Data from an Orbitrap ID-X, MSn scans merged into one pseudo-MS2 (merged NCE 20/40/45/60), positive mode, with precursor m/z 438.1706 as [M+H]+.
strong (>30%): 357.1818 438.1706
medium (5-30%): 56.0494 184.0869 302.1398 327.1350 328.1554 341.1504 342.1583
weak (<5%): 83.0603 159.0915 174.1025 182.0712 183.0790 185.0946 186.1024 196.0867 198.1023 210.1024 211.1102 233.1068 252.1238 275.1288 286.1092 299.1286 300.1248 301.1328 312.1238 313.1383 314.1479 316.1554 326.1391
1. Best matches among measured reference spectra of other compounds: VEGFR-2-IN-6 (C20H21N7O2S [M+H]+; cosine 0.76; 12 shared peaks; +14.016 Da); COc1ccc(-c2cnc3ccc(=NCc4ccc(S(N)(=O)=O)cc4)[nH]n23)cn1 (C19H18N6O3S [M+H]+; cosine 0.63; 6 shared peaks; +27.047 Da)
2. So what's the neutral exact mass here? 437.1634
3. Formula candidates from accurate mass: C21H23N7O2S (-0.2 ppm), C15H30F3N3O4S2 (+0.8 ppm), C22H24N5O3P (+3.8 ppm); 94 CHNOPSFCl formulas within 5 ppm
4. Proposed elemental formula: C21H23N7O2S
5. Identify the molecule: Pazopanib
6. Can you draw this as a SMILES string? Cc1ccc(Nc2nccc(N(C)c3ccc4c(C)n(C)nc4c3)n2)cc1S(N)(=O)=O
